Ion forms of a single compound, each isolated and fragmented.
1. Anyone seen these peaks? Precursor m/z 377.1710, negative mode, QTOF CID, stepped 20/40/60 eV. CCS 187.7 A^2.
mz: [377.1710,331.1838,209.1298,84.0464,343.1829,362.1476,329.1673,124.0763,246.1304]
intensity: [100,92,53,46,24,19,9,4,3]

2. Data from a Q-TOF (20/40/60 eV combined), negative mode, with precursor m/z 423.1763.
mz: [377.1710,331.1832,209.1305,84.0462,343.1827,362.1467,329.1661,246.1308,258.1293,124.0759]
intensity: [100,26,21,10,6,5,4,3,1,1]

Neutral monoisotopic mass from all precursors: 378.1783 from 377.1710 as [M-H]-; 378.1781 from 423.1763 as [M+HCOO]-.
What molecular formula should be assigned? C20H27FN2O2S. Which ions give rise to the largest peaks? from the [M-H]- precursor, 362.1476 C19H23FN2O2S-, 331.1838 C19H24FN2O2-, 329.1673 C19H22FN2O2-, 209.1298 C11H17N2O2-, 84.0464 C4H6NO-. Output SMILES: CSCc1cc(F)ccc1CNC(=O)C1CCCCC1N1CCCC1=O.
